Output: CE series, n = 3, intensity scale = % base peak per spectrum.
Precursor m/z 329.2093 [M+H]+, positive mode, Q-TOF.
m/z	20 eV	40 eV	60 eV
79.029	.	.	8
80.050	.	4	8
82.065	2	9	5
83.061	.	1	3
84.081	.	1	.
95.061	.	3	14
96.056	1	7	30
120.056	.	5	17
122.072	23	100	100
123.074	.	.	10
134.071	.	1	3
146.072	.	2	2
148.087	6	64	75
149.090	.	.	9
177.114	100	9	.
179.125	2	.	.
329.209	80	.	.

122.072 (C6H8N3+) becomes the base peak at high energy, while 177.114 (C9H13N4+) holds that role at low energy.
{"fragments": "177.114 C9H13N4+, 148.087 C8H10N3+, 122.072 C6H8N3+, 120.056 C6H6N3+, 96.056 C4H6N3+, 95.061 C5H7N2+", "formula": "C17H24N6O", "smiles": "Cn1nccc1C1OCCC1CN1CCN(c2cccnn2)CC1"}
